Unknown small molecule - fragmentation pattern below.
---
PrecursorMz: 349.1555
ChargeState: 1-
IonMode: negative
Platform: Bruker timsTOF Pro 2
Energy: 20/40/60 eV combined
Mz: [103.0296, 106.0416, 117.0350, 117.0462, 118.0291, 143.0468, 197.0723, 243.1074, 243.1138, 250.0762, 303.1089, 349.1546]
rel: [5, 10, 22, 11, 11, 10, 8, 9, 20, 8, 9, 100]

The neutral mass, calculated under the [M-H]- assumption, is 349.1555 + 1.0073 = 350.1628 Da.
Note: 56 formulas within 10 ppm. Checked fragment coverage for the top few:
C11H20F2N8O3 +0.4 ppm, 93%
C21H22N2O3 -0.8 ppm, 93%
C18H23FN2O4 -4.0 ppm, 93%
Result: C21H22N2O3 (-0.8 ppm, RDBE 12). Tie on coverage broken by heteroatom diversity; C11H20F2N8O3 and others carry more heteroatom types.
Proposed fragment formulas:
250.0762 C15H10N2O2-, loss of C6H11O
197.0723 C12H9N2O-, loss of C9H12O2
118.0291 C7H4NO-, loss of C14H17NO2
117.0462 C7H5N2-, loss of C14H16O3
117.0350 C8H5O-, loss of C13H16N2O2
103.0296 C6H3N2-, loss of C15H18O3
Identity: N-[(1-benzofuran-2-yl)(pyridin-3-yl)methyl]-3-ethoxycyclobutane-1-carboxamide, C21H22N2O3, structure CCOC1CC(C(=O)NC(c2cccnc2)c2cc3ccccc3o2)C1.
